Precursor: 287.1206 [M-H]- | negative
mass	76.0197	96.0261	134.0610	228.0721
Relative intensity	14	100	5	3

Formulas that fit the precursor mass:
C16H17FN2O2 (+1.6 ppm), C8H21FN4O4S (+3.9 ppm), C9H22F2N4S2 (+8.6 ppm), C9H22FN2O5P (+9.9 ppm); 26 CHNOPSFCl formulas within 10 ppm
What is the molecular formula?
C16H17FN2O2
Assign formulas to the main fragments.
228.0721 C13H9FN2O-; 134.0610 C8H8NO-; 96.0261 C5H3FN-; 76.0197 C5H2N-
Detected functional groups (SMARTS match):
amide, alcohol, benzene ring, pyridine, aryl fluoride
Molecule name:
5-fluoro-N-(4-hydroxy-1-phenylbutyl)pyridine-3-carboxamide
Annotated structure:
O=C(NC(CCCO)c1ccccc1)c1cncc(F)c1
Which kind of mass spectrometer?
Bruker timsTOF Pro 2
Collision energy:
40 eV
Collision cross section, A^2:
168.1
